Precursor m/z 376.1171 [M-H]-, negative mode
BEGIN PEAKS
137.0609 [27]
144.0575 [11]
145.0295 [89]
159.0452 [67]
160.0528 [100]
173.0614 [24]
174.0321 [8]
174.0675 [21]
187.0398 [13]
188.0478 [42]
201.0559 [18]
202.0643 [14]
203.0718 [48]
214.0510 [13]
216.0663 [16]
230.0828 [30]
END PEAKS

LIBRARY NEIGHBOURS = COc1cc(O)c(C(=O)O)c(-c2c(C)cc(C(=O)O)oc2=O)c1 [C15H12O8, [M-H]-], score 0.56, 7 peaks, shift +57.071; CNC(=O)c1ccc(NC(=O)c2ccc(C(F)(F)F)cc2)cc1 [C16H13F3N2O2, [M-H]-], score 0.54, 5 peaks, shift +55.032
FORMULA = C20H18F3NO3
GROUPS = phenol; tertiary amine; benzene ring; aryl fluoride
SMILES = CCc1cc2c(CN(C)Cc3cc(F)c(F)c(F)c3)cc(=O)oc2cc1O
INSTRUMENT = Bruker timsTOF Pro 2
COLLISION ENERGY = 60 eV
CCS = 188.6
